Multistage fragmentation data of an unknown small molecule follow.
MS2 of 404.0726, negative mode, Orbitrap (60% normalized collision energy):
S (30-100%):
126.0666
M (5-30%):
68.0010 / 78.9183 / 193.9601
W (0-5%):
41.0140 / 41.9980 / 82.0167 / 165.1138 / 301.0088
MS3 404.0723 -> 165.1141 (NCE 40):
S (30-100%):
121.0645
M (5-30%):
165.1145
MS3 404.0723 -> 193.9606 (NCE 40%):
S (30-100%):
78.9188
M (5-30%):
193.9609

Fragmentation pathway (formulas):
C17H19BrN5O2- -(C9H6BrNO2)-> C8H13N4-
C17H19BrN5O2- -(C9H14N4O2)-> C8H5BrN-
Question: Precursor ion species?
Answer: [M-H]-
Question: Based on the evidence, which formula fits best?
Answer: C17H20BrN5O2
Question: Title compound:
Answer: 6-bromo-N-(2-{5-[(dimethylamino)methyl]-1,2,4-oxadiazol-3-yl}propan-2-yl)-1H-indole-2-carboxamide
Question: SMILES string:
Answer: c1(Br)ccc2cc(C(=O)NC(C)(C)c3noc(CN(C)C)n3)[nH]c2c1
